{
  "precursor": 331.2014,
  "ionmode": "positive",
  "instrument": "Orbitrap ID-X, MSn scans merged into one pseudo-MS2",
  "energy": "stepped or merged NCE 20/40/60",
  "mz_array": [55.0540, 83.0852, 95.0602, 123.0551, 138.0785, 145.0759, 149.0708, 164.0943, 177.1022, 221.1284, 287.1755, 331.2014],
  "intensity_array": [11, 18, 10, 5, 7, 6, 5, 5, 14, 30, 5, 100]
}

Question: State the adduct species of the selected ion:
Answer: [M+H]+
Question: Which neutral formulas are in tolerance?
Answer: C19H26N2O3 (-0.7 ppm), C15H30F3O2P (+1.7 ppm), C14H26F4N2O2 (+3.3 ppm), C12H23FN8O2 (+4.0 ppm), C19H29ClF2 (+4.7 ppm); 15 CHNOPSFCl formulas within 5 ppm
Question: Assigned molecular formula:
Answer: C19H26N2O3
Question: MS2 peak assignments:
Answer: 221.1284 C12H17N2O2+; 177.1022 C10H13N2O+; 138.0785 C7H10N2O+; 83.0852 C6H11+; 55.0540 C4H7+
Question: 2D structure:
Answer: COc1cc(NC(=O)C2CCCCC2)ccc1N1CCCCC1=O
